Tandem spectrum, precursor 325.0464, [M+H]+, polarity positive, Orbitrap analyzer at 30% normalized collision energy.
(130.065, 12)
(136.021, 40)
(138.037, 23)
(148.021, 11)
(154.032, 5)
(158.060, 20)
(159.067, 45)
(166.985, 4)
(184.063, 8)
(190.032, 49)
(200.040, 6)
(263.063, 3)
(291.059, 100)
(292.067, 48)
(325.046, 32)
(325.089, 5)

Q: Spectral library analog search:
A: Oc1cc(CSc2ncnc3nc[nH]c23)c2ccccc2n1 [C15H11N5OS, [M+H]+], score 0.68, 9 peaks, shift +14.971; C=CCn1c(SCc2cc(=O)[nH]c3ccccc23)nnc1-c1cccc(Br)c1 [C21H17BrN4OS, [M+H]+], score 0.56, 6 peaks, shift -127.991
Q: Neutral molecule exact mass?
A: 324.0391
Q: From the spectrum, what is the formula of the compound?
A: C17H12N2OS2
Q: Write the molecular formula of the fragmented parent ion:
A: C17H13N2OS2+
Q: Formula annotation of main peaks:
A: 190.032 C10H8NOS+; 159.067 C10H9NO+; 158.060 C10H8NO+; 136.021 C7H6NS+; 130.065 C9H8N+
Q: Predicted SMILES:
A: O=c1cc(CSc2nc3ccccc3s2)c2ccccc2[nH]1
